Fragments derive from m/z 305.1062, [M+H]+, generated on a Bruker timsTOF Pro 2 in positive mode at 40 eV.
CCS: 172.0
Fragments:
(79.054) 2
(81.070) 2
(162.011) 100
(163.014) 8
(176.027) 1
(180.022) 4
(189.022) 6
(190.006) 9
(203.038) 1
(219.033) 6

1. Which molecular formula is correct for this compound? C16H17ClN2O2
2. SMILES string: O=C(NCC1CCCOC1)c1ccc2ccc(Cl)cc2n1
